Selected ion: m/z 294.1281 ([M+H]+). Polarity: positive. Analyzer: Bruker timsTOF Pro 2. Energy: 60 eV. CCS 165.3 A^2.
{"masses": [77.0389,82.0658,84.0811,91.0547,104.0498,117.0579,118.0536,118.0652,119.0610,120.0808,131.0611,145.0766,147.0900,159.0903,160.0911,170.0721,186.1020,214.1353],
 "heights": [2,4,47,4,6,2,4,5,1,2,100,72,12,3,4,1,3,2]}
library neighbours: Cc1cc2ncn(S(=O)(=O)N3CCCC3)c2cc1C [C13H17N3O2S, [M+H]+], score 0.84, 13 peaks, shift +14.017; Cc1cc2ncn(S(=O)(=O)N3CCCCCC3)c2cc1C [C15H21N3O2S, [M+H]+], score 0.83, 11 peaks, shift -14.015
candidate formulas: C13H24ClNO2S (-2.7 ppm), C14H19N3O2S (+3.5 ppm), C13H21ClFNO3 (+4.9 ppm); 28 CHNOPSFCl formulas within 10 ppm
formula: C14H19N3O2S
fragments: 147.0900 C9H11N2+, 145.0766 C9H9N2+, 131.0611 C8H7N2+, 84.0811 C5H10N+, 82.0658 C5H8N+
smiles: Cc1cc2ncn(S(=O)(=O)N3CCCCC3)c2cc1C
